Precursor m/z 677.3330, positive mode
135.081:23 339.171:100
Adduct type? [2M+H]+. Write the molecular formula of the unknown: C20H22N2O3. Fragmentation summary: 339.171 C20H23N2O3+, 135.081 C9H11O+. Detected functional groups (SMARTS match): amide, lactam, methoxy, benzene ring. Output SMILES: COc1ccc(C)cc1CN(C)C(=O)CC1C(=O)Nc2ccccc21. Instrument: Bruker timsTOF Pro 2. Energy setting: 20 eV. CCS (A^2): 254.7.
